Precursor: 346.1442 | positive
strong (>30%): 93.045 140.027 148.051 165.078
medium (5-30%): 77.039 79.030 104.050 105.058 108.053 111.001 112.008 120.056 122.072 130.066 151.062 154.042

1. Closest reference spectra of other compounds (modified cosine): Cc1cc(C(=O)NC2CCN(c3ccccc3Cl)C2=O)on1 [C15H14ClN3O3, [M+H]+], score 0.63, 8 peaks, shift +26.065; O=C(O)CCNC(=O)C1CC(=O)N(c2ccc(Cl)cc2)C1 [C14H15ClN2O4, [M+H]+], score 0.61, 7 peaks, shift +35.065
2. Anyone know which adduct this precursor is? [M+H]+
3. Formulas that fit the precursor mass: C11H22ClF2N5O3 (-2.9 ppm), C17H20ClN5O (+3.7 ppm), C13H25ClFNO6 (+4.3 ppm), C12H20ClF4N5 (+7.5 ppm); 62 CHNOPSFCl formulas within 10 ppm
4. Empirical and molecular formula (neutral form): C17H20ClN5O
5. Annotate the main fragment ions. 165.078 C7H9N4O+; 151.062 C6H7N4O+; 148.051 C7H6N3O+; 140.027 C7H7ClN+; 122.072 C6H8N3+; 111.001 C6H4Cl+; 105.058 C7H7N+; 77.039 C6H5+
6. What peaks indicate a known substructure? 77.039 = phenyl
7. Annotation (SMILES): NC(=O)c1ccc(N2CCCC(CNc3ccc(Cl)cc3)C2)nn1
8. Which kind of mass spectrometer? Bruker timsTOF Pro 2
9. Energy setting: 60 eV
10. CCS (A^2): 180.3
